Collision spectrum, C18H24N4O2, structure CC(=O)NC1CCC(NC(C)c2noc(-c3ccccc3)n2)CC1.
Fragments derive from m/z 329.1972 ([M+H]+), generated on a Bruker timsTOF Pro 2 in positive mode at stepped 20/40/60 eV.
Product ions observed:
strong (>30%): 183.151 [C10H19N2O+] 329.198 [C18H25N4O2+] 140.108 [C8H14NO+]
medium (5-30%): 81.071 [C6H9+] 98.097 [C6H12N+] 124.113 [C8H14N+]
weak (<5%): 79.055 [C6H7+] 105.034 [C7H5O+]
Collision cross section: 183.2
